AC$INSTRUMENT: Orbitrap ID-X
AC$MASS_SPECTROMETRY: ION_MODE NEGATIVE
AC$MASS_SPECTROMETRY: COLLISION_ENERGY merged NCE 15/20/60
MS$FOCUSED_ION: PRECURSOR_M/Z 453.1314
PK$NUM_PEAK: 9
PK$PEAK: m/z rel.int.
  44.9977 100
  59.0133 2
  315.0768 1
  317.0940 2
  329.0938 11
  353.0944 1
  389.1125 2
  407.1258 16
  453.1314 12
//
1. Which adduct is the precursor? [M+HCOO]-
2. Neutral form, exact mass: 408.1340
3. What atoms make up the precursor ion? C22H26ClO8-
4. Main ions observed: 407.1258 C21H24ClO6-, 329.0938 C19H18ClO3-
5. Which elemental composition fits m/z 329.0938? C19H18ClO3-
6. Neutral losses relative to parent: CH2O2 (formic acid from the adduct) to 407.1258
7. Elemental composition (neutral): C21H25ClO6
8. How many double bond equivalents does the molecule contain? 9
9. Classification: Organic oxygen compounds > Organooxygen compounds > Carbohydrates and carbohydrate conjugates
10. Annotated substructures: alcohol; benzene ring; aryl chloride
11. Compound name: Dapagliflozin
12. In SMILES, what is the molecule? CCOc1ccc(Cc2cc(C3OC(CO)C(O)C(O)C3O)ccc2Cl)cc1
